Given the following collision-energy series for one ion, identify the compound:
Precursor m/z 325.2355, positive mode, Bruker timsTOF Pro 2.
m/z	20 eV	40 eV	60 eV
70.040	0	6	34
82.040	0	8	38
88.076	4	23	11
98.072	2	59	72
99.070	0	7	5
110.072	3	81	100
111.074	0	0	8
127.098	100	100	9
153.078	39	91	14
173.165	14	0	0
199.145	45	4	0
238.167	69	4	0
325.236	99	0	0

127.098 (C5H11N4+) rules the low-energy spectrum, and 110.072 (C5H8N3+) rules the high-energy one.
{"adduct": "[M+H]+", "fragments": "238.167 C11H20N5O+, 199.145 C10H19N2O2+, 173.165 C9H21N2O+, 153.078 C6H9N4O+, 127.098 C5H11N4+, 110.072 C5H8N3+, 98.072 C4H8N3+, 88.076 C4H10NO+", "formula": "C15H28N6O2", "name": "3-[(4-ethyl-4H-1,2,4-triazol-3-yl)methyl]-1-[2-methyl-2-(morpholin-4-yl)butyl]urea", "smiles": "CCn1cnnc1CNC(=O)NCC(C)(CC)N1CCOCC1"}
